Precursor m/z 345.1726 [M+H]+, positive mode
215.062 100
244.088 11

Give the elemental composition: C18H21FN4O2. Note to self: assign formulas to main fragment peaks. 244.088 C13H11FN3O+; 215.062 C12H8FN2O+. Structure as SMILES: CC(C)(C)NC(=O)CNC(=O)c1cccnc1Nc1cccc(F)c1. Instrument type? Bruker timsTOF Pro 2. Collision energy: 40 eV. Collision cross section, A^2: 192.9.
